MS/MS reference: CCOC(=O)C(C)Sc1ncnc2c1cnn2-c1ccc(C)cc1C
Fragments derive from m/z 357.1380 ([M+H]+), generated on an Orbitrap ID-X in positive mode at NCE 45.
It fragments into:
strong (>30%): 283.102 [C15H15N4S+] 257.086 [C13H13N4S+] 230.075
medium (5-30%): 329.107 [C16H17N4O2S+] 255.070 [C13H11N4S+] 213.048 256.079 357.138 [C18H21N4O2S+]
